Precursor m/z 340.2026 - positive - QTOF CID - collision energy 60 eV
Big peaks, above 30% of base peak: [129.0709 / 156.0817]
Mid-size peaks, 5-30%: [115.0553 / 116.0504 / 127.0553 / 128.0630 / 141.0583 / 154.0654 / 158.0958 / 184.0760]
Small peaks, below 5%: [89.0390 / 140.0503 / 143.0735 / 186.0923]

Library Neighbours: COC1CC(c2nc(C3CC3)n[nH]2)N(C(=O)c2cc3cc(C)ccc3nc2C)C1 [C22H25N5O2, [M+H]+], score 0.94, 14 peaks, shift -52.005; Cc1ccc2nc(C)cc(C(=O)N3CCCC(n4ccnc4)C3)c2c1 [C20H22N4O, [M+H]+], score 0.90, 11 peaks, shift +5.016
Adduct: [M+H]+
Candidate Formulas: C20H25N3O2 (+1.9 ppm), C18H30NO3P (-3.0 ppm), C10H26FN9OS (-3.5 ppm), C15H31FNO4P (-6.3 ppm), C13H30FN5S2 (+7.8 ppm); 29 CHNOPSFCl formulas within 10 ppm
Formula: C20H25N3O2
Groups: amide, benzene ring, pyridine, piperidine
Smiles: CCC(=O)NC1CCCN(C(=O)c2cc3cc(C)ccc3nc2C)C1
